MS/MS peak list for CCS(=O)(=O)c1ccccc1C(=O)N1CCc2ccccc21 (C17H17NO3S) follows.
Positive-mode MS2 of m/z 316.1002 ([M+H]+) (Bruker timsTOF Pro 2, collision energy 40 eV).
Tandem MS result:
97.0107 4 (C5H5S+);
104.0258 5 (C7H4O+);
113.0060 3 (C5H5OS+);
121.0285 2;
141.0011 4 (C6H5O2S+);
168.9961 100 (C7H5O3S+);
170.9930 6;
197.0273 5 (C9H9O3S+)
Ion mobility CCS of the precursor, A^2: 165.8
